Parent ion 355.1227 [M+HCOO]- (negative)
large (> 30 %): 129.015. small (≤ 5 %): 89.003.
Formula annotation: C14H16F2N4O2. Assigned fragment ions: 129.015 C6H3F2O-; 89.003 C6HO-. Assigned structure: O=C(NCCOc1ccc(F)c(F)c1)NCCn1ccnc1. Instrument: Bruker timsTOF Pro 2. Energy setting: stepped 20/40/60 eV. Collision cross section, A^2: 185.0.
